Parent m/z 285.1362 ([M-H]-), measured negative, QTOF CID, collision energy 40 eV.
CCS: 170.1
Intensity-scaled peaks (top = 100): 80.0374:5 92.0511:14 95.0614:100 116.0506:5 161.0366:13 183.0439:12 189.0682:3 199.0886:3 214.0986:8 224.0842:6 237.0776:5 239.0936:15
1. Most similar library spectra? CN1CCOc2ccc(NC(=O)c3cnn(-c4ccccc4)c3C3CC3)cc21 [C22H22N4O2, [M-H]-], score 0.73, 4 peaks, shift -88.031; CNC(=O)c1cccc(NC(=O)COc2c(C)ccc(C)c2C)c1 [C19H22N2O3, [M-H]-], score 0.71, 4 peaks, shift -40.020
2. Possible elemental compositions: C10H21F3N4S (-1.5 ppm), C15H18N4O2 (+1.7 ppm), C11H23FO7 (+2.4 ppm), C10H24FN2O4P (-8.0 ppm), C11H24ClFN2O3 (-8.6 ppm); 22 CHNOPSFCl formulas within 10 ppm
3. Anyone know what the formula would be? C15H18N4O2
4. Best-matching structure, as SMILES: CCNC(=O)c1ccccc1NC(=O)c1cnn(C)c1C
